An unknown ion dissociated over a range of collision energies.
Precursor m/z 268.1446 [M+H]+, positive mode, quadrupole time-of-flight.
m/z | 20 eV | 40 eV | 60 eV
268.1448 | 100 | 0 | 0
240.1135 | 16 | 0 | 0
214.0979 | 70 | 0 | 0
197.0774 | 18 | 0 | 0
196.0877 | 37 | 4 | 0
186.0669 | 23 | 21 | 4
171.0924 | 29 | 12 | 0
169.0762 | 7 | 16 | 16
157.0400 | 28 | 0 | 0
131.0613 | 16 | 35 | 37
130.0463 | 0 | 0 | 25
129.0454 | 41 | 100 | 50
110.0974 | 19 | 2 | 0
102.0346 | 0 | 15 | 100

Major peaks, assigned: 240.1135 C14H14N3O+; 214.0979 C12H12N3O+; 196.0877 C12H10N3+; 186.0669 C10H8N3O+; 157.0400 C9H5N2O+; 131.0613 C8H7N2+; 129.0454 C8H5N2+; 110.0974 C7H12N+. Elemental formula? C16H17N3O. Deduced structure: O=C(c1cnc2ccccc2n1)N(CC1CC1)C1CC1.
